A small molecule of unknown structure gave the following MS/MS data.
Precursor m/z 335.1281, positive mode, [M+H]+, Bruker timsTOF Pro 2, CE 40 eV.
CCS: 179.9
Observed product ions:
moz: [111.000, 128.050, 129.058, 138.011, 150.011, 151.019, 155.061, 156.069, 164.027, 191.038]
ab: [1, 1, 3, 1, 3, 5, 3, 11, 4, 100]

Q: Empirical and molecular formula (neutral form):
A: C16H19ClN4O2
Q: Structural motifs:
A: amide, tertiary amine, benzene ring, morpholine, pyrazole, aryl chloride
Q: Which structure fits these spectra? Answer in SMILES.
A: c1cc(Cl)ccc1-n1ccc(CN2CCOC(C(=O)NC)C2)n1
